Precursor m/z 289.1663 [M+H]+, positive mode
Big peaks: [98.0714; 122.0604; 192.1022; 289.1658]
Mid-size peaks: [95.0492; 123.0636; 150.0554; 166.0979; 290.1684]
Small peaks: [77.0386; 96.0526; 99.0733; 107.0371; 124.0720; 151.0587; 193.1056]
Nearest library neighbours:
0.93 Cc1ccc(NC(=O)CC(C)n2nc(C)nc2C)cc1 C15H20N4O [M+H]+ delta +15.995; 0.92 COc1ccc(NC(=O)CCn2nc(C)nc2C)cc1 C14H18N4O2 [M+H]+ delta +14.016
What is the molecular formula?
C15H20N4O2
Fragment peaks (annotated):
192.1022 C11H14NO2+; 122.0604 C7H8NO+; 98.0714 C4H8N3+
Functional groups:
amide, methoxy, benzene ring
Structural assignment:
c1cc(NC(=O)CC(C)n2nc(C)nc2C)ccc1OC
Name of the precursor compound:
3-(3,5-dimethyl-1H-1,2,4-triazol-1-yl)-N-(4-methoxyphenyl)butanamide
Which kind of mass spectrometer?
Bruker timsTOF Pro 2
Energy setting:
20/40/60 eV combined
Collision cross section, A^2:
173.5
